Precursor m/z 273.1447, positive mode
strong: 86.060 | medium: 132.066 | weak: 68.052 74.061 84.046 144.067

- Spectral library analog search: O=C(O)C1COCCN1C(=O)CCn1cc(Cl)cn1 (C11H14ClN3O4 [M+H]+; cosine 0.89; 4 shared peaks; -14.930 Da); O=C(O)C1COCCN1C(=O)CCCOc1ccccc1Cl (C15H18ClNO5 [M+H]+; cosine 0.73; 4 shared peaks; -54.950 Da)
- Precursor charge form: [M+H]+
- Theoretical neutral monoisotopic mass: 272.1372
- MolecularFormula: C12H20N2O5
- What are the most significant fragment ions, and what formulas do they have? 144.067 C6H10NO3+; 132.066 C5H10NO3+; 86.060 C4H8NO+
- 2D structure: CC(C)(C)C(=O)NCC(=O)N1CCOC(C(=O)O)C1
- Which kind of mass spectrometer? Bruker timsTOF Pro 2
- Which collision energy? 60 eV
- CCS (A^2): 159.1
